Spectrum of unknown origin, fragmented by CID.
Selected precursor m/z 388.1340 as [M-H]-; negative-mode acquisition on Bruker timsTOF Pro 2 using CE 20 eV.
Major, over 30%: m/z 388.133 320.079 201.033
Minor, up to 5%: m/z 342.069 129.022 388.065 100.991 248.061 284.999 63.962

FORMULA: C19H23N3O4S
SMILES: COc1cc(CNS(=O)(=O)C2CCCN(C(=O)c3ccccc3)C2)ccn1
